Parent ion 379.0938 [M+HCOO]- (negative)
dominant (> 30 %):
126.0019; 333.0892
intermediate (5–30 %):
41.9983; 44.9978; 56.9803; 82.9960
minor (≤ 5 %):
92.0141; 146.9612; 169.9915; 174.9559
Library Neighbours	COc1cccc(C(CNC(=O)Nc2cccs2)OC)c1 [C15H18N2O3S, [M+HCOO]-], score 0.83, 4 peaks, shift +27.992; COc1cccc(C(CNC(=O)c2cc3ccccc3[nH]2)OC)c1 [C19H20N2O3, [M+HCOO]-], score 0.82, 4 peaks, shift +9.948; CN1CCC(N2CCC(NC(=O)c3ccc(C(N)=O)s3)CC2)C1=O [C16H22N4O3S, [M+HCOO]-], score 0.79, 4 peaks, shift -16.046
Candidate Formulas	C12H20ClN4O3P (-1.7 ppm), C14H17F3N2O2S (-2.1 ppm), C15H21F2O2PS (-3.6 ppm), C16H21ClF2OS (-4.1 ppm), C20H15FN2S (+4.8 ppm); 43 CHNOPSFCl formulas within 5 ppm
Formula	C14H17F3N2O2S
Rdbe	6
Smiles	NC(=O)c1ccc(C(=O)NCC2CCC(C(F)(F)F)CC2)s1
Instrument	Orbitrap ID-X, MSn scans merged into one pseudo-MS2
Collision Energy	merged NCE 15/20/40/60
